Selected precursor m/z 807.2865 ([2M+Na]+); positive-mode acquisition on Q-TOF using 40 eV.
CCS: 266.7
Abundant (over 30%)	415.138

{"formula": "C21H20N4O4", "precursor_ion": "C42H40N8NaO8+"}
